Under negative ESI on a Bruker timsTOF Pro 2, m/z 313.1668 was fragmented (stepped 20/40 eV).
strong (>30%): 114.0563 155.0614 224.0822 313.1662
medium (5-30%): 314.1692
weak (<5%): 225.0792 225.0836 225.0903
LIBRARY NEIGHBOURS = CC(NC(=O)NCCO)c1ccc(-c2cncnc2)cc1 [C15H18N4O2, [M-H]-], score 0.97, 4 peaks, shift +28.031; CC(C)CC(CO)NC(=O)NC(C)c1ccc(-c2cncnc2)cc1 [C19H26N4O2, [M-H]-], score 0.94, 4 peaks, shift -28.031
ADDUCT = [M-H]-
NEUTRAL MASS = 314.1743
CANDIDATE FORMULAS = C17H22N4O2 (-0.6 ppm), C8H24FN8O2P (-1.0 ppm), C12H25F3N4S (-3.6 ppm), C11H24F2N4O4 (-7.9 ppm); 28 CHNOPSFCl formulas within 10 ppm
FORMULA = C17H22N4O2
PRECURSOR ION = C17H21N4O2-
FRAGMENTS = 224.0822 C13H10N3O-; 155.0614 C10H7N2-; 114.0563 C5H8NO2-
SMILES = CC(NC(=O)NCC(C)(C)O)c1ccc(-c2cncnc2)cc1
